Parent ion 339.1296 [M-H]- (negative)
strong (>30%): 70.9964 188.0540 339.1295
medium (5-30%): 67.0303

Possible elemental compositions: C10H22ClFN8S (+2.4 ppm), C18H20N4OS (+3.2 ppm), C13H20F4N4S (+7.0 ppm), C17H19F3N2O2 (-8.8 ppm); 60 CHNOPSFCl formulas within 10 ppm. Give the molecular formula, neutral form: C18H20N4OS. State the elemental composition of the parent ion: C18H19N4OS-. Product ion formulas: 188.0540 C11H10NS-; 67.0303 C3H3N2-. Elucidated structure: Cc1nc(Cc2ccccc2)sc1C(=O)NC(C)Cn1ccnc1. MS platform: Bruker timsTOF Pro 2. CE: stepped 20/40/60 eV. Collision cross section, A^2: 191.1.
